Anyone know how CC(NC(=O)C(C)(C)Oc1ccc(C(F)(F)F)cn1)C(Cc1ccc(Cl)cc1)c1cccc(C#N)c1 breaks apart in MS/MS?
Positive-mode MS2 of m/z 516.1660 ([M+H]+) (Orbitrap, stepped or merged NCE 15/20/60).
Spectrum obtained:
strong (>30%): 125.015 164.032 232.058 353.142
medium (5-30%): 58.065 69.033 86.060 130.065 139.031
weak (<5%): 103.054 204.064 226.043 325.147
